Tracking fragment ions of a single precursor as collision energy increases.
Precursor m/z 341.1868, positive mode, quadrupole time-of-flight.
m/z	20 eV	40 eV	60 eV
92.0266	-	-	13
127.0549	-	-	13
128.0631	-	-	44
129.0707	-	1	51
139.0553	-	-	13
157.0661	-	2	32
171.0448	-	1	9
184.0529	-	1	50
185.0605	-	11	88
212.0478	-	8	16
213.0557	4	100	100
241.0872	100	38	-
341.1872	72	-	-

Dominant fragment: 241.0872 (C15H13O3+) at low energy, 213.0557 (C13H9O3+) at high energy.
Adduct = [M+H]+
Formula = C20H24N2O3
Smiles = CCOc1ccccc1Oc1ccccc1C(=O)N1CCC(CN)C1
